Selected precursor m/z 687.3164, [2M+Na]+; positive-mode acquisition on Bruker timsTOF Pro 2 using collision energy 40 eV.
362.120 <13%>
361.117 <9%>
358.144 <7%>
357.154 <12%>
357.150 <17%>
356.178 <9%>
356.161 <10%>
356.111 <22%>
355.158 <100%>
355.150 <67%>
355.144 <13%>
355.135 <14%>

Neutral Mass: 332.1649
Formula: C17H21FN4O2
